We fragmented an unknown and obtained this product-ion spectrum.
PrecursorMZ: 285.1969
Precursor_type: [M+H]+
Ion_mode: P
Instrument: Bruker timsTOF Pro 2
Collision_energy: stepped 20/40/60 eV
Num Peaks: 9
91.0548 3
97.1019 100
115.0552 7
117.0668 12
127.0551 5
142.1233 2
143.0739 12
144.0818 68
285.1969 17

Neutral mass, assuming [M+H]+: 285.1969 - 1.0073 = 284.1896 Da.
10 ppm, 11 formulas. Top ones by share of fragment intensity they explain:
C15H25FN2O2 -1.3 ppm, 56%
C18H24N2O +2.7 ppm, 94%
C8H22F2N8O +4.1 ppm, 84%
C11H21FN8 +8.1 ppm, 55%
C15H28N2OS -9.2 ppm, 50%
Fragments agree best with C18H24N2O, which has 8 rings plus double bonds and a +2.7 ppm error.
Proposed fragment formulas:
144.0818 C10H10N+, loss of C8H15NO
143.0739 C10H9N+, loss of C8H16NO
127.0551 C10H7+, loss of C8H18N2O
115.0552 C9H7+, loss of C9H18N2O
97.1019 C7H13+, loss of C11H12N2O
The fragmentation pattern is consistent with CCC1(C(=O)NCCc2c[nH]c3ccccc23)CCCC1, formula C18H24N2O.
